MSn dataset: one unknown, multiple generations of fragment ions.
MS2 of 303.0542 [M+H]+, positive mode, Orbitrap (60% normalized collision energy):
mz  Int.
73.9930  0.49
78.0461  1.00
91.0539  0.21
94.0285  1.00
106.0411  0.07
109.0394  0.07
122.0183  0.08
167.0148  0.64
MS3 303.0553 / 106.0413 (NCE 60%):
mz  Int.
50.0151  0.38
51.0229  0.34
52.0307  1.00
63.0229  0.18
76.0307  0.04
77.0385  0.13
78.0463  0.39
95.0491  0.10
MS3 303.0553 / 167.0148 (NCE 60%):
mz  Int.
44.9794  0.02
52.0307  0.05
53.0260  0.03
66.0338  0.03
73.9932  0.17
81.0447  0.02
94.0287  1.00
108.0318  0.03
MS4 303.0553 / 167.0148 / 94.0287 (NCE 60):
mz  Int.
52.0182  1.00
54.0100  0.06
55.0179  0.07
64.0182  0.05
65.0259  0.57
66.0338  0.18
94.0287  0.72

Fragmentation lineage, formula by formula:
C13H11N4O3S+, minus C6H5N4O2S gives C7H6O+
C13H11N4O3S+, minus C7H6NO2 gives C6H5N3OS+, minus CHN2S gives C5H4NO+
Formula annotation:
C13H10N4O3S
Proposed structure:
O=[N+]([O-])c1ccc(CSc2n[nH]c(-c3ccco3)n2)cc1
